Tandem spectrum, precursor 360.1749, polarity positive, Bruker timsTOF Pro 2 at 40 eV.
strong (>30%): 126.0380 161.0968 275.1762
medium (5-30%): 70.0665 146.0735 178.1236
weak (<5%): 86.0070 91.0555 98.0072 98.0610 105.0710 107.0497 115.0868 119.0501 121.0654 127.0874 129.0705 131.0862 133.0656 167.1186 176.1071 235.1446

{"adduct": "[M+H]+", "formula": "C19H25N3O2S", "smiles": "COc1ccc(C2CCCN2C(=O)CNC(C)(C)c2nccs2)cc1", "name": "1-[2-(4-methoxyphenyl)pyrrolidin-1-yl]-2-{[2-(1,3-thiazol-2-yl)propan-2-yl]amino}ethan-1-one"}
